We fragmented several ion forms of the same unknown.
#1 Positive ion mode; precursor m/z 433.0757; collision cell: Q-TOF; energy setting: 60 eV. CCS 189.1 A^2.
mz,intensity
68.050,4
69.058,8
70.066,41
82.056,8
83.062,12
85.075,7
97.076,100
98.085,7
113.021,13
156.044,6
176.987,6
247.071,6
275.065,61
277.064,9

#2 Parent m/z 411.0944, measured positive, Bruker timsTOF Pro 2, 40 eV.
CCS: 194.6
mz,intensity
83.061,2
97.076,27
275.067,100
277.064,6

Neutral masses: 410.0865 from 433.0757 as [M+Na]+, 410.0871 from 411.0944 as [M+H]+.
FORMULA	C17H16F2N4O4S
FRAGMENTS	from the [M+H]+ precursor, 275.067 C11H13F2N2O2S+; 97.076 C5H9N2+
SMILES	c1(-c2ccco2)noc(CN2CCN(S(=O)(=O)c3cc(F)ccc3F)CC2)n1
